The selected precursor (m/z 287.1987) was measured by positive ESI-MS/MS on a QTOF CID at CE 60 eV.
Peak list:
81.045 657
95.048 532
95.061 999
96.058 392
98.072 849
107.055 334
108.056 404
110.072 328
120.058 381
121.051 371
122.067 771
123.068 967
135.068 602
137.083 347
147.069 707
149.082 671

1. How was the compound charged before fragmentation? [M+H]+
2. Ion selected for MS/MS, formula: C15H23N6+
3. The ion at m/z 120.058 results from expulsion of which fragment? C9H17N3
4. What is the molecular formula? C15H22N6
5. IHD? 8
6. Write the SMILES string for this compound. c1(N)cc(C)nn1-c1cc(N2CCCCCCC2)ncn1
7. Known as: 1-[6-(azocan-1-yl)pyrimidin-4-yl]-3-methyl-1H-pyrazol-5-amine
